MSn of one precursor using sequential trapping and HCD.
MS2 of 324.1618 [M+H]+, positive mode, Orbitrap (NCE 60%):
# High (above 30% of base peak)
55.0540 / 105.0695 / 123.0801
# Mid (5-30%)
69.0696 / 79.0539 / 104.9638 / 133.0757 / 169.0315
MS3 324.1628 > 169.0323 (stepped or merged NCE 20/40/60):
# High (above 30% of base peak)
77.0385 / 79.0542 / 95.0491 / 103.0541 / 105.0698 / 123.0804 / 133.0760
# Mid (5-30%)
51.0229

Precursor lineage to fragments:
C17H26NO3S+ -(C9H17NO)-> C8H9O2S+
Formula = C17H25NO3S
Smiles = Cc1ccc(S(=O)(=O)CC(=O)NC2CCCCCC2)cc1C
